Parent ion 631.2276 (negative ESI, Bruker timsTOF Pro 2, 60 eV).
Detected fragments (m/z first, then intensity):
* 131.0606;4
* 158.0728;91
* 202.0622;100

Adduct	[2M-H]-
Formula	C15H16N4O4
Smiles	Cc1cc(-n2cncn2)ccc1C(=O)N1CCOCC1C(=O)O
